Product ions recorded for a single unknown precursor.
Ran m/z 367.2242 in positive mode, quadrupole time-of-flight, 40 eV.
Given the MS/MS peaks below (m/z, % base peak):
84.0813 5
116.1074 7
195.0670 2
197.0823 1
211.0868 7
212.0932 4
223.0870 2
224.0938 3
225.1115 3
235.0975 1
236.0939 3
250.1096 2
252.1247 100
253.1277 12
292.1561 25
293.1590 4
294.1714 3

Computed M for [M+H]+: 367.2242 - 1.0073 = 366.2169
38 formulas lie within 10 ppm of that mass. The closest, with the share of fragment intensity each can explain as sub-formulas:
C20H26N6O +0.3 ppm, 91%
C16H31FN2O6 +0.8 ppm, 85%
C17H35FN2OS2 -1.5 ppm, 85%
C12H30N8O3S +2.1 ppm, 85%
C19H30N2O5 +4.0 ppm, 87%
Going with C20H26N6O here - most fragments fit it, +0.3 ppm off, RDBE 11.
Annotated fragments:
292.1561 C17H18N5+, loss of C3H9NO
252.1247 C14H14N5+, loss of C6H13NO
236.0939 C13H10N5+, loss of C7H17NO
224.0938 C12H10N5+, loss of C8H17NO
212.0932 C11H10N5+, loss of C9H17NO
116.1074 C6H14NO+, loss of C14H13N5
84.0813 C5H10N+, loss of C15H17N5O
Possible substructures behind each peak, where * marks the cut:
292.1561 *C(C)CN(CC(*)C)c1ncnc2c1ncn2-c1ccccc1
236.0939 *CN(C*)c1ncnc2c1ncn2-c1ccccc1
212.0932 *N(*)c1ncnc2c1ncn2-c1ccccc1
Verdict: n1cnc(N2CC(C)N(CCOC)C(C)C2)c2ncn(-c3ccccc3)c12 (formula C20H26N6O).
